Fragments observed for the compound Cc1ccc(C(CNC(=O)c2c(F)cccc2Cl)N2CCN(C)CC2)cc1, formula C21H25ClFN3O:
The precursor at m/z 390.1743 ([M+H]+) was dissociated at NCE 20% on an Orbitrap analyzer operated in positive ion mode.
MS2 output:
101.1069	30
156.9849	14
247.0685	4
290.0744	100
390.1746	21
